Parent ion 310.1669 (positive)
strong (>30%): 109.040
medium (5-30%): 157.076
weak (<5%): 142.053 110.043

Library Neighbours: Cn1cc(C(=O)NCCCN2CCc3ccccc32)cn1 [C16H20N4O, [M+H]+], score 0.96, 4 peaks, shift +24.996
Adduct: [M+H]+
Candidate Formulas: C17H19N5O (+2.1 ppm), C15H24N3O2P (-3.2 ppm), C12H19F4N5 (+6.4 ppm); 22 CHNOPSFCl formulas within 10 ppm
Formula: C17H19N5O
Fragments: 157.076 C10H9N2+, 109.040 C5H5N2O+
Name: 3-{methyl[1-(1-methyl-1H-pyrazole-3-carbonyl)pyrrolidin-3-yl]amino}benzonitrile
Smiles: C1CC(N(C)c2cccc(C#N)c2)CN1C(=O)c1ccn(C)n1
Instrument: Bruker timsTOF Pro 2
Collision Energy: 40 eV
Ccs: 166.1
